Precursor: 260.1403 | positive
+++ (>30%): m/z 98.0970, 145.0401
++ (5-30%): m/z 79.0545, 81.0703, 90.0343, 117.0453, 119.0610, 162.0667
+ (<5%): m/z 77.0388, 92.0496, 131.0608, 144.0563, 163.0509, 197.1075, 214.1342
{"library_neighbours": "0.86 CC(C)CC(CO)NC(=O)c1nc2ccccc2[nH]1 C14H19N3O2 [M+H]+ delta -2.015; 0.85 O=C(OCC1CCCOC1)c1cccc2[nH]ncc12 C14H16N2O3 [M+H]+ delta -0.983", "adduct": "[M+H]+", "formula": "C14H17N3O2", "name": "N-(2-hydroxycyclohexyl)-1H-1,3-benzodiazole-2-carboxamide", "smiles": "O=C(NC1CCCCC1O)c1nc2ccccc2[nH]1", "instrument": "Bruker timsTOF Pro 2", "collision_energy": "40 eV", "ccs": "160.2"}
